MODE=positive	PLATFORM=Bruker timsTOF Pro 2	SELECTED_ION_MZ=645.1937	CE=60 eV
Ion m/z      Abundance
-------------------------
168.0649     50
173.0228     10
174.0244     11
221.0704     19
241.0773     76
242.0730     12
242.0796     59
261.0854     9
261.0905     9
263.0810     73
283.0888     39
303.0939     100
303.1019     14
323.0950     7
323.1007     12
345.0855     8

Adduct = [2M+H]+
Formula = C16H13F3N2O2
Smiles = CC(=O)Nc1cccc(NC(=O)c2ccccc2C(F)(F)F)c1
